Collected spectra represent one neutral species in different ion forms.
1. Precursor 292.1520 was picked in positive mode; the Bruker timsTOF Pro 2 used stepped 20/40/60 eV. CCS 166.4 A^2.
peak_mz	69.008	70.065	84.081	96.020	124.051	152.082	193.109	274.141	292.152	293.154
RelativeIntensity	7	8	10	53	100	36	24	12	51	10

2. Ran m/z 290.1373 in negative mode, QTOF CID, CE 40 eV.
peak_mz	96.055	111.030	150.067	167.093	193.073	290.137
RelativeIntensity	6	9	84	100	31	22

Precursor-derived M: 291.1447 from 292.1520 as [M+H]+, 291.1446 from 290.1373 as [M-H]-.
formula	C12H17N7O2
fragments	from the [M-H]- precursor, 193.073 C8H9N4O2-; 167.093 C7H11N4O-; 150.067 C7H8N3O-; 111.030 C3H3N4O-
smiles	CCn1ncc(C(=O)N2CCCCC2c2nc(=O)[nH][nH]2)n1
